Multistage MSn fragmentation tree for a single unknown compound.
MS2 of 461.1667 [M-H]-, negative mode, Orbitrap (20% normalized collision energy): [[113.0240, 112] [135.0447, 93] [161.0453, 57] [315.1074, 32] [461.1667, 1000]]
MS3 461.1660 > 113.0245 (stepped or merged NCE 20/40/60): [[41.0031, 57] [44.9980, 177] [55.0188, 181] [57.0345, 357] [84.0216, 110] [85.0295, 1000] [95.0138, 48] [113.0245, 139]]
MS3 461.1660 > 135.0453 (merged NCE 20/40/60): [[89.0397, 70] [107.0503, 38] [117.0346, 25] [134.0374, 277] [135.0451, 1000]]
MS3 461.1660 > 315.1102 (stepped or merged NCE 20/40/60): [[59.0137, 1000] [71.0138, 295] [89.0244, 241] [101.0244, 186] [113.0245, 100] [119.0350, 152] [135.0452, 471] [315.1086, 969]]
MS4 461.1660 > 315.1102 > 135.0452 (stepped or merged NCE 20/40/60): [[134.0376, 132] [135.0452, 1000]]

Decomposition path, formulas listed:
C20H29O12- -(C15H24O9)-> C5H5O3-
C20H29O12- -(C12H22O10)-> C8H7O2-
C20H29O12- -(C6H10O4)-> C14H19O8- -(C6H12O6)-> C8H7O2-
Question: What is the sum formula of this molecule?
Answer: C20H30O12
Question: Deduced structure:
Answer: C1(OC2OC(C)C(O)C(O)C2O)C(O)C(CO)OC(OCCc2ccc(O)c(O)c2)C1O
Question: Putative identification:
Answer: Verbasoside
Question: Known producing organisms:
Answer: Rehmannia glutinosa, Barleria strigosa, Phyla dulcis, among others
